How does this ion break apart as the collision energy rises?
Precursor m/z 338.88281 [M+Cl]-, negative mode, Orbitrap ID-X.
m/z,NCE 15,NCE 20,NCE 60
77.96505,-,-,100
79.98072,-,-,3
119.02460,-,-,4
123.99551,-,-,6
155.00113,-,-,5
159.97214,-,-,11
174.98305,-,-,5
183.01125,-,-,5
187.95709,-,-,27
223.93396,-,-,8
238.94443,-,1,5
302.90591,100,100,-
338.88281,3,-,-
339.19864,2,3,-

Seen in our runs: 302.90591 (C6H5Cl2N2O4S2-) tops the low-energy scan, 77.96505 (NO2S-) tops the high-energy scan.
1. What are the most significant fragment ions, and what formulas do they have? 302.90591 C6H5Cl2N2O4S2-, 187.95709 C6H3ClNO2S-, 77.96505 NO2S-
2. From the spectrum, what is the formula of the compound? C6H6Cl2N2O4S2
3. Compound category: Benzenoids > Benzene and substituted derivatives > Benzenesulfonamides
4. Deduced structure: NS(=O)(=O)c1cc(Cl)c(Cl)c(S(N)(=O)=O)c1
5. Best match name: dichlorphenamide
